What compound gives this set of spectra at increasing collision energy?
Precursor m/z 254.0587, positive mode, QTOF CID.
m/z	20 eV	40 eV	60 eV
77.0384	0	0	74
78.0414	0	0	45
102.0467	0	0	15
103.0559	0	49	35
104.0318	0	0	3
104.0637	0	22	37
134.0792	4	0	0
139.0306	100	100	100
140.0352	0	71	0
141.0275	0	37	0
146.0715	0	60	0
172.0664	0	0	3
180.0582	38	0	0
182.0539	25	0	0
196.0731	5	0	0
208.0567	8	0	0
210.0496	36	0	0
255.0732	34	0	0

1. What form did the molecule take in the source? [M+H-NH3]+
2. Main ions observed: 180.0582 C10H11ClN+, 139.0306 C8H8Cl+, 104.0637 C8H8+, 103.0559 C8H7+, 102.0467 C8H6+, 77.0384 C6H5+
3. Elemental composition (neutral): C12H15ClN2O3
4. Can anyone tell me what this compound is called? (2S)-2-[2-(3-chloro-4-methylphenyl)acetamido]-3-hydroxypropanamide
5. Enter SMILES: c1(C)ccc(CC(=O)NC(CO)C(N)=O)cc1Cl
